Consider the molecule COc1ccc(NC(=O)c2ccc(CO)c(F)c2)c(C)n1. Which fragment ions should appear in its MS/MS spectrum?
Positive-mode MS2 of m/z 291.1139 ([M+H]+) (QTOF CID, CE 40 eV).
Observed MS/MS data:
97.046:5[C6H6F+] 107.030:18[C7H4F+] 122.058:6 123.056:10 137.071:6[C7H9N2O+] 153.035:100[C8H6FO2+] 241.078:6[C14H10FN2O+]
